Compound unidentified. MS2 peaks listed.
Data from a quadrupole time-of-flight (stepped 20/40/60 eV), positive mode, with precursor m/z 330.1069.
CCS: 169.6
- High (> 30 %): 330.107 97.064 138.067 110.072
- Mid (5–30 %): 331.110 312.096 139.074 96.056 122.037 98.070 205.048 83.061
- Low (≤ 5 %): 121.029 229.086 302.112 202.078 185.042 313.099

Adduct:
[M+H]+
Neutral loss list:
H2O (water) to 312.096
Q: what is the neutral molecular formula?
C14H14F3N3O3
Which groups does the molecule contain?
amide, benzene ring, pyrazole, trifluoromethyl
Which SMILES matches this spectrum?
Cc1cc(NC(=O)COc2ccccc2OCC(F)(F)F)[nH]n1
